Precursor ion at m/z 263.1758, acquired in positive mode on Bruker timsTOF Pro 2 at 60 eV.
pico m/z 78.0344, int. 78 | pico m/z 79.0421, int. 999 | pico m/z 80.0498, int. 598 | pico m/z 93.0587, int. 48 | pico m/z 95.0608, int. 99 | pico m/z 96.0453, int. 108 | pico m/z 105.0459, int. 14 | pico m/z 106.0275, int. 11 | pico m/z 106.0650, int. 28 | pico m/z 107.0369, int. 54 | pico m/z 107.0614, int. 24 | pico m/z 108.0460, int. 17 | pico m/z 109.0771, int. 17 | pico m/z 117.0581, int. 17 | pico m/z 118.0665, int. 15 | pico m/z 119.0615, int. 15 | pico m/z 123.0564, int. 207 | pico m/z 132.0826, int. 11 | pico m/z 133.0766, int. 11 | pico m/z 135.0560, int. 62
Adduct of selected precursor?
[M+H]+
Possible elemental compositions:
C8H22N8S (-1.1 ppm), C15H22N2O2 (+1.5 ppm), C12H23FN2O3 (-2.9 ppm), C13H27O3P (-4.8 ppm), C14H27ClO2 (-5.5 ppm); 7 CHNOPSFCl formulas within 10 ppm
From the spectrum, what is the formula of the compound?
C15H22N2O2
Enter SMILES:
CC(C)(C)C1OCCC1CNC(=O)c1ccncc1
